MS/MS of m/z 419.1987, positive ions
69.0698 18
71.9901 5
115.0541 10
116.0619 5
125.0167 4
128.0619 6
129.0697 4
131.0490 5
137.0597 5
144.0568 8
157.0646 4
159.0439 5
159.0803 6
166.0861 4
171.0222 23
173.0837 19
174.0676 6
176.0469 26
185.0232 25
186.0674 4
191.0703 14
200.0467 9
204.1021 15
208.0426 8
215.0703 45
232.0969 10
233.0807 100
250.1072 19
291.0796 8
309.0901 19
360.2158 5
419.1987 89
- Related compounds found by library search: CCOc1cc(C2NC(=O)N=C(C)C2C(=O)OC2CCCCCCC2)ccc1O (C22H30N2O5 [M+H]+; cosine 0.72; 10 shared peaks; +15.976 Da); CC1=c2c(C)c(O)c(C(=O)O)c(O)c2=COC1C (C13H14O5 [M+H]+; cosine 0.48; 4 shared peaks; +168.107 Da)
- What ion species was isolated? [M+H]+
- Formula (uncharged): C22H30N2O4S
- Identify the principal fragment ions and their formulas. 233.0807 C13H13O4+; 215.0703 C13H11O3+; 171.0222 C6H7N2O2S+
- The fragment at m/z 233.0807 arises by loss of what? C9H18N2S
- Which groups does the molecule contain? ester, methoxy, benzene ring
- SMILES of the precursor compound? COc1ccc(OC)c(C2NC(=S)NC(C)=C2C(=O)OC2CCC(C)C(C)C2)c1
- Instrument: Orbitrap ID-X, MSn scans merged into one pseudo-MS2
- Which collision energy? stepped or merged NCE 15/20/30/40/60
